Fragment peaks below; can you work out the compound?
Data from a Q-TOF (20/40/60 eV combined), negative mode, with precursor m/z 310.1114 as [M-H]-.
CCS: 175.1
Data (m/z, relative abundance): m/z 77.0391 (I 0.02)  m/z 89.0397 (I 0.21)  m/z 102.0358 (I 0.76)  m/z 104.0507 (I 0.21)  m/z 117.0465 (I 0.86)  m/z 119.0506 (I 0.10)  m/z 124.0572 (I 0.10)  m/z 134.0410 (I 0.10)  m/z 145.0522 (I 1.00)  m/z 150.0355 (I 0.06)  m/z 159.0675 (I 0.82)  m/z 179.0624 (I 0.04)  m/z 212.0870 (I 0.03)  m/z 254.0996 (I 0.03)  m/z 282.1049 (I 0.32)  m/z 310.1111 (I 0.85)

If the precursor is [M-H]-, then M = 310.1114 + 1.0073 = 311.1187 Da.
Taking C16H14FN5O from the 37 candidates at 10 ppm (+1.4 ppm error, RDBE 12).
Fragment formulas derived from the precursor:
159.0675 C8H7N4-, loss of C8H6FNO
145.0522 C7H5N4-, loss of C9H8FNO
134.0410 C8H5FN-, loss of C8H8N4O
104.0507 C7H6N-, loss of C9H7FN4O
89.0397 C7H5-, loss of C9H8FN5O
Annotation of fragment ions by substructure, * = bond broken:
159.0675 *Cn1nnc(-c2ccccc2)n1
145.0522 *n1nnc(-c2ccccc2)n1
104.0507 *Nc1cc(*)ccc1C
89.0397 *c1ccc(C)c(*)c1
With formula C16H14FN5O, the structure that explains the spectrum is Cc1ccc(F)cc1NC(=O)Cn1nnc(-c2ccccc2)n1.
